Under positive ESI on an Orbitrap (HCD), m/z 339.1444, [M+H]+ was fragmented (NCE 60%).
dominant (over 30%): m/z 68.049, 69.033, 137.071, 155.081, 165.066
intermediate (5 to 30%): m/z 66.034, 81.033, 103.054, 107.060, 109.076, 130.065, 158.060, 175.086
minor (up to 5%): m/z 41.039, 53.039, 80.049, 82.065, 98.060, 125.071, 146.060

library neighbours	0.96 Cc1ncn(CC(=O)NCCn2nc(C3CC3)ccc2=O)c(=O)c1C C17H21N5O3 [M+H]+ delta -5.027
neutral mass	338.1379
formula	C18H18N4O3
groups	amide; pyridine; furan; pyrimidine
smiles	Cc1ncn(CC(=O)NCc2cncc(-c3ccco3)c2)c(=O)c1C
